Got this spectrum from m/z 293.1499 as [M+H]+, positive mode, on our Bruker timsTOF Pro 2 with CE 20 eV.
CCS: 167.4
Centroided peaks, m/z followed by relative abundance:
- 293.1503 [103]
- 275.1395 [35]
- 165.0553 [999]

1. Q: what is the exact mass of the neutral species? 292.1423
2. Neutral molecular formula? C15H20N2O4
3. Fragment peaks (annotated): 275.1395 C15H19N2O3+, 165.0553 C9H9O3+
4. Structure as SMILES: COc1ccc(OC)c(C(=O)NC2CCCCNC2=O)c1
